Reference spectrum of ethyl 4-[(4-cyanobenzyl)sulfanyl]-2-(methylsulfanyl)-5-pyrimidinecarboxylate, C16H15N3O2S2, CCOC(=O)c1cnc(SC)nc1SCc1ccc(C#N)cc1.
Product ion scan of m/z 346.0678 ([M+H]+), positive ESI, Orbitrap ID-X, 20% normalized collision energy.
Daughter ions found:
[116.0491, 80] = C8H6N+,[163.0386, 21],[185.9912, 52] = C6H6N2OS2+,[230.0174, 31] = C8H10N2O2S2+,[300.0260, 185] = C14H10N3OS2+,[318.0364, 153] = C14H12N3O2S2+,[346.0676, 999] = C16H16N3O2S2+
